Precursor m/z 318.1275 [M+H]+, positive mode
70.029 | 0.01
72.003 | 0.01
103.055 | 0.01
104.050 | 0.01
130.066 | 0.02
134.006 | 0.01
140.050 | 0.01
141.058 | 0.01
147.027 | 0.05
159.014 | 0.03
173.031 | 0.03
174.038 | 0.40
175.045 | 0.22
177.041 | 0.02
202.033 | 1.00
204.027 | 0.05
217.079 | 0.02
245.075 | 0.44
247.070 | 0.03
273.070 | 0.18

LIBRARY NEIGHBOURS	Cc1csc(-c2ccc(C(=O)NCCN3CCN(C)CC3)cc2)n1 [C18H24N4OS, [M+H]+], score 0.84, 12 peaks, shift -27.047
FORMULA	C16H19N3O2S
FRAGMENTS	273.070 C14H13N2O2S+; 245.075 C13H13N2OS+; 202.033 C11H8NOS+; 175.045 C10H9NS+; 174.038 C10H8NS+
NEUTRAL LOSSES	C2H7N (dimethylamine or ethylamine) to 273.070
SMILES	CCNC(=O)C(C)NC(=O)c1ccc(-c2nc(C)cs2)cc1
NAME	N-ethyl-2-{[4-(4-methyl-1,3-thiazol-2-yl)phenyl]formamido}propanamide
INSTRUMENT	Bruker timsTOF Pro 2
COLLISION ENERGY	20/40/60 eV combined
CCS	187.4
